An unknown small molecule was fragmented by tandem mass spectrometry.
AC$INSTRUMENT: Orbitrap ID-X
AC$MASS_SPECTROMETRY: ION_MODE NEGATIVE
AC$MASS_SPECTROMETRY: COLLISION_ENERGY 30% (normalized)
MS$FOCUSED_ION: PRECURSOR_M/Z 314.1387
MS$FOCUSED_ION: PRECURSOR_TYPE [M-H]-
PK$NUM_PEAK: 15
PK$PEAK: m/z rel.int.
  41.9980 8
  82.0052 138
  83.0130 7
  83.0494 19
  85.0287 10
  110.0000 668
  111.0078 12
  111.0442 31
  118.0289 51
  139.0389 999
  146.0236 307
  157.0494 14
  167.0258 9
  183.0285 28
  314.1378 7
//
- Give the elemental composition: C18H21NO4
- Which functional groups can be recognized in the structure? amide, benzene ring
- Structure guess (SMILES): o1cc(OCC)c(=O)cc1C(=O)Nc1ccc(CCCC)cc1
